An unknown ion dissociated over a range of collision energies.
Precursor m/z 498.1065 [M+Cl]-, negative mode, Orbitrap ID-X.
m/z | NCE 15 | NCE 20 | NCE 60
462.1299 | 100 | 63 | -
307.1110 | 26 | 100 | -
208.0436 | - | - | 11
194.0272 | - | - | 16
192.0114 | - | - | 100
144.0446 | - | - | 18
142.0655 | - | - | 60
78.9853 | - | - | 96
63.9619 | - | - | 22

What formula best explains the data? C22H23F2N3O4S. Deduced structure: CCN(CC)C(=O)Cn1cc(S(=O)(=O)CC(=O)Nc2ccc(F)cc2F)c2ccccc21.
